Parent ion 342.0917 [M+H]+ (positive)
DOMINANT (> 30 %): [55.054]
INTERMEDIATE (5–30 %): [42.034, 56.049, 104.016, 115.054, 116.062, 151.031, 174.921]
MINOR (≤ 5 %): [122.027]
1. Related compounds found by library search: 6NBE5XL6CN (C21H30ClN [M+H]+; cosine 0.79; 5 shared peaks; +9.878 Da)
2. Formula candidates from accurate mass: C11H20ClF4NO2S (+1.4 ppm), C16H20ClNO3S (-2.4 ppm), C13H14F2N5O2P (-2.6 ppm), C7H19ClF2N5O4P (+3.8 ppm); 42 CHNOPSFCl formulas within 5 ppm
3. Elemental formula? C16H20ClNO3S
4. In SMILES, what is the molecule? O=C(C1CCC1)N1CCC(c2ccccc2Cl)S(=O)(=O)CC1
5. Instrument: Orbitrap ID-X
6. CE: NCE 60%
